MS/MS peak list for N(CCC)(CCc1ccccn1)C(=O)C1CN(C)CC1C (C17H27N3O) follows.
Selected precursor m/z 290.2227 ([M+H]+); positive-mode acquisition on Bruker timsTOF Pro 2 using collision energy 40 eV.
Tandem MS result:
dominant (above 30% of base peak):
126.092; 106.066; 98.097; 96.082; 94.066; 83.050
intermediate (5-30%):
82.066
minor (below 5%):
191.119; 125.108; 124.078; 78.033
